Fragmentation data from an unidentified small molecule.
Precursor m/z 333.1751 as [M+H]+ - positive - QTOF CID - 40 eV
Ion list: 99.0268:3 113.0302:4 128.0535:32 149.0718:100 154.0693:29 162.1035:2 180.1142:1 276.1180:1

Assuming [M+H]+, subtracting the adduct gives 333.1751 - 1.0073 = 332.1678 Da for the neutral.
10 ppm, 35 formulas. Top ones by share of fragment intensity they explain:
C14H25FN4O2S -1.2 ppm, 99%
C17H24N4OS +2.2 ppm, 100%
C15H29N2O2PS -2.7 ppm, 99%
C14H22F2N4O3 +5.5 ppm, 100%
C10H21FN10S +6.9 ppm, 100%
Fragments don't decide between C17H24N4OS and C14H22F2N4O3 here. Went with C17H24N4OS (+2.2 ppm, RDBE 8).
Main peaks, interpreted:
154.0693 C8H12NS+, loss of C9H13N3O
149.0718 C8H9N2O+, loss of C9H16N2S
128.0535 C6H10NS+, loss of C11H15N3O
113.0302 C5H7NS+, loss of C12H18N3O
Assign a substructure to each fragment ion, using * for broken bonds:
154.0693 *C(C)c1sc(CC)nc1C
149.0718 *C(=O)c1cc2n(n1)CCCC2
128.0535 *c1sc(CC)nc1C
Confirmed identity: N-[1-(2-ethyl-4-methyl-1,3-thiazol-5-yl)ethyl]-N-methyl-4H,5H,6H,7H-pyrazolo[1,5-a]pyridine-2-carboxamide, C17H24N4OS, CCc1nc(C)c(C(C)N(C)C(=O)c2cc3n(n2)CCCC3)s1
